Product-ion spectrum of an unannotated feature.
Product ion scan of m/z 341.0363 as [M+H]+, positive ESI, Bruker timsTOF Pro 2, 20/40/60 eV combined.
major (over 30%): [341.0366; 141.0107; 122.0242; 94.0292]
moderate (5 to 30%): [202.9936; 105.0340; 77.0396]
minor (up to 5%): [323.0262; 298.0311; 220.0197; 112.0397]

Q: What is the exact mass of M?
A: 340.0285
Q: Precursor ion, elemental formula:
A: C14H14ClN2O4S+
Q: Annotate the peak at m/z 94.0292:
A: C5H4NO+
Q: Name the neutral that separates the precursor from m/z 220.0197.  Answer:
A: C6H3NO2
Q: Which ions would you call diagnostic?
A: 77.0396 = phenyl
Q: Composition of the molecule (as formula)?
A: C14H13ClN2O4S
Q: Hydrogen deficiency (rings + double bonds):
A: 9
Q: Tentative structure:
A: c1cc(CNC(=O)c2ncccc2O)cc(Cl)c1S(C)(=O)=O
Q: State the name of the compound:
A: N-[(3-chloro-4-methanesulfonylphenyl)methyl]-3-hydroxypyridine-2-carboxamide
